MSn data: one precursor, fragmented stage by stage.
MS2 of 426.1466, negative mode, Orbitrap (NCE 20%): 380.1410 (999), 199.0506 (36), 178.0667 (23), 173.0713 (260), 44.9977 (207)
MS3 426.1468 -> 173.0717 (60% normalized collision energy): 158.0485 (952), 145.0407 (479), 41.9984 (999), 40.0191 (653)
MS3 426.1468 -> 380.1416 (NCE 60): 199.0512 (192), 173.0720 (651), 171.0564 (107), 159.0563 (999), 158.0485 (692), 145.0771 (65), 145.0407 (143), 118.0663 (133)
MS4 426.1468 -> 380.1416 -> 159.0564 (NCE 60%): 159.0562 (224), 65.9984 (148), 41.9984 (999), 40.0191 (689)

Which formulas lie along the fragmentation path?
C22H21FN3O5- -(C12H12FNO4)-> C10H9N2O-
C22H21FN3O5- -(CH2O2)-> C21H19FN3O3- -(C12H12FNO2)-> C9H7N2O-
ADDUCT	[M+HCOO]-
FORMULA	C21H20FN3O3
SMILES	COc1cc2c(cc1F)CCC2NC(=O)Cn1c(C)nc2ccccc2c1=O
